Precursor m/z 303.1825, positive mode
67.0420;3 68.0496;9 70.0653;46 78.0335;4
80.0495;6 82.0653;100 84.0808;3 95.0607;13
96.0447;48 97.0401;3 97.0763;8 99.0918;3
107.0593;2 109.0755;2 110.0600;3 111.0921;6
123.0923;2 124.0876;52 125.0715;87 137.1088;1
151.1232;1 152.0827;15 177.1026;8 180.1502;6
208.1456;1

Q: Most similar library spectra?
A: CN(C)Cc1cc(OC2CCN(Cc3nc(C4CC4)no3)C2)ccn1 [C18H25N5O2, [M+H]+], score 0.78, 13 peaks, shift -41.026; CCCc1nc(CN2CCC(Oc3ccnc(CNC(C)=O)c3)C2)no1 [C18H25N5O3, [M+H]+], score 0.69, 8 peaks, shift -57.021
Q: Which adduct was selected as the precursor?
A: [M+H]+
Q: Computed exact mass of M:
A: 302.1743
Q: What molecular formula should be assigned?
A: C16H22N4O2
Q: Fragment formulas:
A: 125.0715 C6H9N2O+; 124.0876 C6H10N3+; 82.0653 C5H8N+
Q: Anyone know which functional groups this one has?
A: tertiary amine, pyridine, pyrrolidine
Q: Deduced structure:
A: CC(C)Cc1noc(CN2CCC(Oc3ccncc3)C2)n1
Q: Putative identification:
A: 4-[(1-{[3-(2-methylpropyl)-1,2,4-oxadiazol-5-yl]methyl}pyrrolidin-3-yl)oxy]pyridine
Q: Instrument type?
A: Bruker timsTOF Pro 2
Q: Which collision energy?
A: 40 eV
Q: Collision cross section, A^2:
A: 175.9
